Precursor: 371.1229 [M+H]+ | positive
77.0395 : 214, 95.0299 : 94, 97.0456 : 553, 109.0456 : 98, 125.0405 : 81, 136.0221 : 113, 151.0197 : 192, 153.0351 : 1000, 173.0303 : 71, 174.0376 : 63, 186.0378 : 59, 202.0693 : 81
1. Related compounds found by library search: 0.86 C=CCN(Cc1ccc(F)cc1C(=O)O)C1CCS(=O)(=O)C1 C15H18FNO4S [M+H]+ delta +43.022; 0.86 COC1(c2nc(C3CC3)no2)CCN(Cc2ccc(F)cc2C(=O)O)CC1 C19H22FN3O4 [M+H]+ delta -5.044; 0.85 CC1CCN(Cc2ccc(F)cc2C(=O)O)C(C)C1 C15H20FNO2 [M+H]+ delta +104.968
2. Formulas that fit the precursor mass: C20H19FN2O2S (+1.3 ppm), C12H15F5N6O2 (-5.5 ppm), C17H23O7P (-6.8 ppm), C11H22F4N2O5S (-7.9 ppm); 125 CHNOPSFCl formulas within 10 ppm
3. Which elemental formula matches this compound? C20H19FN2O2S
4. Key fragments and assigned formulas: 174.0376 C10H8NS+, 153.0351 C8H6FO2+, 151.0197 C8H4FO2+, 125.0405 C7H6FO+, 109.0456 C7H6F+, 97.0456 C6H6F+, 95.0299 C6H4F+
5. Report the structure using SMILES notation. O=C(O)c1cc(F)ccc1CN1CCC(c2nc3ccccc3s2)CC1
6. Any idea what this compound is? 2-{[4-(1,3-benzothiazol-2-yl)piperidin-1-yl]methyl}-5-fluorobenzoic acid
7. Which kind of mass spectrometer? Bruker timsTOF Pro 2
8. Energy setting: 60 eV
9. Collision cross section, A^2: 181.8
